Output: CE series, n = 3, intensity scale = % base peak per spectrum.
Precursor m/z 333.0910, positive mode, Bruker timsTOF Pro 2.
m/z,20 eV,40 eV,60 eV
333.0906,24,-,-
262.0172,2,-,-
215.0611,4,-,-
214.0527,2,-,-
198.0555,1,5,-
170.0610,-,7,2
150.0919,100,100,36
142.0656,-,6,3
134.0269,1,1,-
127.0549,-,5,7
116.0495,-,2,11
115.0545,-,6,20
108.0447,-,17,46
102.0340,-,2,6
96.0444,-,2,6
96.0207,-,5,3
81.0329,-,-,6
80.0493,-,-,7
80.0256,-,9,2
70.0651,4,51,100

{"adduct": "[M+H]+", "fragments": "116.0495 C8H6N+; 70.0651 C4H8N+", "formula": "C16H16N2O4S", "smiles": "N#Cc1cccc(OCc2ccc(S(=O)(=O)N3CCCC3)o2)c1"}
